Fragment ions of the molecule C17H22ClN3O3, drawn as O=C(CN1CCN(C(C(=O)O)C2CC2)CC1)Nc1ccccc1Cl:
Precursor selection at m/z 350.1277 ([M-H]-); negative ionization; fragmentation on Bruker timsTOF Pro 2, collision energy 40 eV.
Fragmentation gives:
strong (>30%): 126.0109 [C6H5ClN-] 166.0066 [C8H5ClNO-] 252.0921 [C12H15ClN3O-]
medium (5-30%): 167.0821 [C8H11N2O2-] 195.0333 [C9H8ClN2O-] 195.1137 [C10H15N2O2-] 211.0645 [C10H12ClN2O-] 306.1395 [C16H21ClN3O-]
weak (<5%): 90.0358 [C6H4N-]
